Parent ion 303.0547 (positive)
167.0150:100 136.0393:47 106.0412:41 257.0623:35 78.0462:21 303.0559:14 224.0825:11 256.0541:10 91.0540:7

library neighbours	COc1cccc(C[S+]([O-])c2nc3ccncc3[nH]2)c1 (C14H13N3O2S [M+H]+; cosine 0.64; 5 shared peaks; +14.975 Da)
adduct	[M+H]+
formula	C13H10N4O3S
smiles	c1cc([N+](=O)[O-])ccc1CSc1n[nH]c(-c2ccco2)n1
instrument	Orbitrap ID-X
collision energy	NCE 30
